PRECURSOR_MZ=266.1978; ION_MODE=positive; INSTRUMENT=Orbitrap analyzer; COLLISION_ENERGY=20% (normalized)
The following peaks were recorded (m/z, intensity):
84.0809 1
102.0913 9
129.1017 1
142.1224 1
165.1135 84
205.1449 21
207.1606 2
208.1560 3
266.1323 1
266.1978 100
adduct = [M+H]+
candidate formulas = C13H23N5O (+1.0 ppm), C10H24FN5O2 (-3.3 ppm)
formula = C13H23N5O
precursor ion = C13H24N5O+
fragments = 205.1449 C11H17N4+, 165.1135 C8H13N4+, 102.0913 C5H12NO+
groups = alcohol, tertiary amine, piperazine
smiles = Cc1nnc(N2CC(C)N(CCO)C(C)C2)nc1C
name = 2-[(2R,6S)-4-(5,6-dimethyl-1,2,4-triazin-3-yl)-2,6-dimethylpiperazin-1-yl]ethan-1-ol
